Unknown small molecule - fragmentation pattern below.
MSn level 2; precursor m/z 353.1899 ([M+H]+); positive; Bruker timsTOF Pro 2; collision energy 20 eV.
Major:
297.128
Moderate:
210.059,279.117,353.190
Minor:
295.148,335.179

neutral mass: 352.1821
fragments: 297.128 C14H21N2O3S+; 279.117 C14H19N2O2S+; 210.059 C10H12NO2S+
formula: C18H28N2O3S
rdbe: 6
smiles: CC1(C)CC(NCc2cccc(N3CCCS3(=O)=O)c2)C(C)(C)O1
name: 2-(3-{[(2,2,5,5-tetramethyloxolan-3-yl)amino]methyl}phenyl)-1lambda6,2-thiazolidine-1,1-dione
